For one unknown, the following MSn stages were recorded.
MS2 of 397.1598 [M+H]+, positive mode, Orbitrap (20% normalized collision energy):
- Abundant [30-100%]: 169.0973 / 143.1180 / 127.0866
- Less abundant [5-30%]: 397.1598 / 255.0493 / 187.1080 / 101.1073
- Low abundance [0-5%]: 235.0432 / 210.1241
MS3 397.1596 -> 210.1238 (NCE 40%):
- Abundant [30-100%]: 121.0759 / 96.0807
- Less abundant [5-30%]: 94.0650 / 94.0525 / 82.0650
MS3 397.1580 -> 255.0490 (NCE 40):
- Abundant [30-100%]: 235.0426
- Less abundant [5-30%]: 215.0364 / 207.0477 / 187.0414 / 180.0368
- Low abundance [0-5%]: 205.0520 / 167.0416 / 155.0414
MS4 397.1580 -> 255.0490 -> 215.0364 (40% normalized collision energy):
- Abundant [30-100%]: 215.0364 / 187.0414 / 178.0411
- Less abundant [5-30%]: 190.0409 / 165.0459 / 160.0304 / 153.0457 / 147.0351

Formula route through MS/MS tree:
C17H20F3N6O2+ -(C7H14N2O)-> C10H6F3N4O+ -(F2H2)-> C10H4FN4O+
{"formula": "C17H19F3N6O2", "smiles": "CC(=O)N1CCN(C(=O)Nc2ccn(-c3ncccc3C(F)(F)F)n2)C(C)C1"}
